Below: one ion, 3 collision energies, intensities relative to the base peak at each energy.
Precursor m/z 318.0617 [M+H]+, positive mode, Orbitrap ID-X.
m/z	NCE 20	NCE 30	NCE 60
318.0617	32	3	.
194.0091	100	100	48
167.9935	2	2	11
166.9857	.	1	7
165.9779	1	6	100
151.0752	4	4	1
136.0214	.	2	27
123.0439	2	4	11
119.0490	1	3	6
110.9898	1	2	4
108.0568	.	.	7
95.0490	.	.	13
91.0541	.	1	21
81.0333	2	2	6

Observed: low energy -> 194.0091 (C9H8NS2+) base peak; high energy -> 165.9779 (C7H4NS2+) base peak.
formula: C16H15NO2S2
smiles: COc1ccc(OCCSc2nc3ccccc3s2)cc1
